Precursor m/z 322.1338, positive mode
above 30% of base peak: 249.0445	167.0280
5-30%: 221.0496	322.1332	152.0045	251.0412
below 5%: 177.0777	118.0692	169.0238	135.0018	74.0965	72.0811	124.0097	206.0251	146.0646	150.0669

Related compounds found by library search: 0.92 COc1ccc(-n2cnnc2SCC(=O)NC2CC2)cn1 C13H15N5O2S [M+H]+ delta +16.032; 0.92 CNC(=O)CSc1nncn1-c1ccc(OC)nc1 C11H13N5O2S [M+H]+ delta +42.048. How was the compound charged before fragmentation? [M+H]+. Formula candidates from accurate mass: C10H22ClF2N3O4 (-0.5 ppm), C14H19N5O2S (+1.8 ppm), C11H17F6N3O (-3.3 ppm), C12H24N3O3PS (-3.3 ppm), C11H18ClF2N7 (-4.7 ppm); 44 CHNOPSFCl formulas within 10 ppm. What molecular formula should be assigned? C14H19N5O2S. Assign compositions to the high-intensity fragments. 249.0445 C10H9N4O2S+; 221.0496 C9H9N4OS+; 177.0777 C8H9N4O+. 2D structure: CCN(CC)C(=O)CSc1nncn1-c1ccc(OC)nc1. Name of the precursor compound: N,N-diethyl-2-{[4-(6-methoxypyridin-3-yl)-4H-1,2,4-triazol-3-yl]sulfanyl}acetamide. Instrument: Bruker timsTOF Pro 2. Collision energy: 20/40/60 eV combined. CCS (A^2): 176.2.
